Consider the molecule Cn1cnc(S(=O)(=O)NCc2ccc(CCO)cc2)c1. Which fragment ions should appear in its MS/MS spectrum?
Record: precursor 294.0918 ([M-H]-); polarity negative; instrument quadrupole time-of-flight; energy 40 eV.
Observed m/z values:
63.9631 259 O2S-
64.9706 538 HO2S-
77.9679 76
79.9813 33 H2NO2S-
81.0469 999 C4H5N2-
116.0496 34 C8H6N-
121.0648 113 C8H9O-
145.0066 262 C4H5N2O2S-
160.0176 200 C4H6N3O2S-
160.0206 70
262.0638 140 C12H12N3O2S-
294.0920 112 C13H16N3O3S-
